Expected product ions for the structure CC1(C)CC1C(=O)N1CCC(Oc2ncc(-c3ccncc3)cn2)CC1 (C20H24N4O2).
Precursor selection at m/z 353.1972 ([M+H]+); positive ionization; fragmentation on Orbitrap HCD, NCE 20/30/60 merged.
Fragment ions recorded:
174.0662(100) C9H8N3O+ | 97.0645(70) C6H9O+ | 353.1967(62) C20H25N4O2+ | 180.1382(57) C11H18NO+ | 146.0711(26) C8H8N3+
110.0597(12) C6H8NO+ | 84.0804(10) C5H10N+ | 69.0695(9) C5H9+ | 221.1284(9) | 67.0538(6) C5H7+
270.1240(5) | 119.0601(5) C7H7N2+ | 79.0539(3) C6H7+ | 104.0491(3) C7H6N+ | 41.0384(3) C3H5+
105.0696(3)
